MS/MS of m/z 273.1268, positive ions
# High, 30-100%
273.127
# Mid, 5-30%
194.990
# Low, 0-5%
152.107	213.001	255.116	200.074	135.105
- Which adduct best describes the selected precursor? [M+H]+
- MolecularFormula: C12H20N2O3S
- Functional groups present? alcohol; sulfonamide; pyridine
- Candidate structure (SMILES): CC(O)CNS(=O)(=O)c1ccc(C(C)(C)C)nc1
- Instrument: Orbitrap ID-X
- CE: 20% (normalized)
